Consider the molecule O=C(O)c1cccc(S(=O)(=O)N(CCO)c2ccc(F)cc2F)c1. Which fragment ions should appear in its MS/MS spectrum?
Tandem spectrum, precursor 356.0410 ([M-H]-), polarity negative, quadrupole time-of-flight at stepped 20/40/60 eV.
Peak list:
77.040|0.08(C6H5-) 93.035|0.10(C6H5O-) 107.017|0.07 128.032|0.15(C6H4F2N-)
129.016|0.14 141.001|1.00(C6H5O2S-) 152.052|0.18(C8H7FNO-) 156.996|0.06(C6H5O3S-)
184.057|0.11 268.026|0.82 292.044|0.06(C14H11FNO3S-) 356.042|0.61(C15H12F2NO5S-)
Collision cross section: 171.8
